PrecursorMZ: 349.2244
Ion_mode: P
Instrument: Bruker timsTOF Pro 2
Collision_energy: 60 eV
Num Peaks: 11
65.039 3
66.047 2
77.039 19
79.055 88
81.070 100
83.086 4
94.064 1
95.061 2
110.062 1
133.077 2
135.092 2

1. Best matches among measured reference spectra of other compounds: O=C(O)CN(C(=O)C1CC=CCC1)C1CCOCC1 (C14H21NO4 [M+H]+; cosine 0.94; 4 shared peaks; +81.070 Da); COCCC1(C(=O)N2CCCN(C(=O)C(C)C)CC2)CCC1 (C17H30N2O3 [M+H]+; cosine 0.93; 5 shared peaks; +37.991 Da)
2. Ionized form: [M+H]+
3. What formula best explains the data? C18H28N4O3
4. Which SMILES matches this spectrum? CNC(=O)C1CN(C(=O)C2(CCOC)CCC2)CC1c1cnn(C)c1
